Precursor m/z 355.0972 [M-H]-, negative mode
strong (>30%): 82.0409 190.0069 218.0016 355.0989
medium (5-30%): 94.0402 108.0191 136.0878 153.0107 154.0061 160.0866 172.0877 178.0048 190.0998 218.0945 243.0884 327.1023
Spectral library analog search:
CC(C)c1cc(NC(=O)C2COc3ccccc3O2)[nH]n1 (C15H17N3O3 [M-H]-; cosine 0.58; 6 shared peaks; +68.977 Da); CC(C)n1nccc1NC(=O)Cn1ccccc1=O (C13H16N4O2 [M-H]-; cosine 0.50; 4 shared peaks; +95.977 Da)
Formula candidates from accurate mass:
C18H17ClN4O2 (+1.3 ppm), C18H19F3O2S (-3.7 ppm), C17H22Cl2N2O2 (-3.8 ppm); 109 CHNOPSFCl formulas within 10 ppm
Empirical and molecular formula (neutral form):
C18H17ClN4O2
Molecular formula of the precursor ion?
C18H16ClN4O2-
Enter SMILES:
O=C(Cc1coc(-c2ccc(Cl)cc2)n1)Nc1ccnn1CC1CC1
Instrument:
Bruker timsTOF Pro 2
Which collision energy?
40 eV
Collision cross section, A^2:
193.0
